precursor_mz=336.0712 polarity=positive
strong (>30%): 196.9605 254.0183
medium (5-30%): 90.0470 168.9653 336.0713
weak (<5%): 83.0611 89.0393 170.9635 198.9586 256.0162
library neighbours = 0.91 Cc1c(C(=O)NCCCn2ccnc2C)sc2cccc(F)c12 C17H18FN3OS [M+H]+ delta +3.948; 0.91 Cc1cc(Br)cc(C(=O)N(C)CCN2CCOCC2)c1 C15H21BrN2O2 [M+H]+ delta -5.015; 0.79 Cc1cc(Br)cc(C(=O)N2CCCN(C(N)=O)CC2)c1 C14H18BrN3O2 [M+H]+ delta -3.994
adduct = [M+H]+
formula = C15H18BrN3O
precursor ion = C15H19BrN3O+
fragments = 254.0183 C11H13BrNO+, 196.9605 C8H6BrO+, 168.9653 C7H6Br+, 90.0470 C7H6+
smiles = Cc1cc(C(=O)NCCCn2ccnc2C)ccc1Br
instrument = Bruker timsTOF Pro 2
collision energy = stepped 20/40/60 eV
ccs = 174.3
